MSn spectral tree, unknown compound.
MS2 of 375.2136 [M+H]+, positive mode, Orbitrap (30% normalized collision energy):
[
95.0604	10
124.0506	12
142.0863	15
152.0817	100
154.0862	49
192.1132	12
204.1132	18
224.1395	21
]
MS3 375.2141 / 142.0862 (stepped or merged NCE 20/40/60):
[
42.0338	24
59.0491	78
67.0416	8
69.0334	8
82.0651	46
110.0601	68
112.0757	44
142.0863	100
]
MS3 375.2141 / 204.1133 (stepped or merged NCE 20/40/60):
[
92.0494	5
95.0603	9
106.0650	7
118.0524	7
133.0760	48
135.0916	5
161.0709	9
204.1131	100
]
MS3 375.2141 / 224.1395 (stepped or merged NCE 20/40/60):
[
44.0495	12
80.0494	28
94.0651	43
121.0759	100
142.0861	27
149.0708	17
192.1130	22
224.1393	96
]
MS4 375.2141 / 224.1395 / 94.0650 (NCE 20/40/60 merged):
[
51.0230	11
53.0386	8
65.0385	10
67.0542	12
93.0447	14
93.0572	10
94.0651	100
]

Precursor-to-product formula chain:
C18H27N6O3+, minus C11H15N5O gives C7H12NO2+
C18H27N6O3+, minus C7H13N3O2 gives C11H14N3O+
C18H27N6O3+, minus C7H9N3O gives C11H18N3O2+, minus C5H10N2O2 gives C6H8N+
{"formula": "C18H26N6O3", "smiles": "CCOc1cc(NCC2CC(=O)N(CCOC)C2c2cnn(C)c2)ncn1"}
